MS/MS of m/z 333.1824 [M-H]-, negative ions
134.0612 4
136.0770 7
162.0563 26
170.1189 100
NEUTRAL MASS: 334.1893
CANDIDATE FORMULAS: C18H26N2O4 (+1.3 ppm), C13H26F4N2O3 (+5.1 ppm), C11H23FN8O3 (+5.9 ppm); 28 CHNOPSFCl formulas within 10 ppm
FORMULA: C18H26N2O4
FRAGMENTS: 170.1189 C9H16NO2-, 162.0563 C9H8NO2-, 136.0770 C8H10NO-, 134.0612 C8H8NO-
SMILES: Cc1cc(C)c(CC(=O)NC(C(=O)O)C2CCCCCC2)c(=O)[nH]1
INSTRUMENT: Bruker timsTOF Pro 2
COLLISION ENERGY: 40 eV
CCS: 181.1
